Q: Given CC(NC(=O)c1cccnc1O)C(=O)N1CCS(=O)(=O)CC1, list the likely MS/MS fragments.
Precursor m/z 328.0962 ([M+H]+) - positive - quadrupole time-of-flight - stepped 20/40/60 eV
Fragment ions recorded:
(122.025, 100); (165.067, 72); (193.062, 26); (94.029, 10)
